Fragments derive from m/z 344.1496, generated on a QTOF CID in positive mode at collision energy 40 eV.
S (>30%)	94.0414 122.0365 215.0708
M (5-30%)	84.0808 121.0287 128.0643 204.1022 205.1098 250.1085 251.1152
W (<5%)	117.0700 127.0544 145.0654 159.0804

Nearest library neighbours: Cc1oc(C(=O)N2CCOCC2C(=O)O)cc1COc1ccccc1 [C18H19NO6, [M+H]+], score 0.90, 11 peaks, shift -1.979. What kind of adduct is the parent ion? [M+H]+. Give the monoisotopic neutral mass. 343.1420. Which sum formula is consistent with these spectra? C19H21NO5. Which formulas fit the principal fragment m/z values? 215.0708 C13H11O3+, 122.0365 C7H6O2+, 94.0414 C6H6O+. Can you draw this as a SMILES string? Cc1oc(C(=O)N2CCC(C)(C(=O)O)C2)cc1COc1ccccc1.
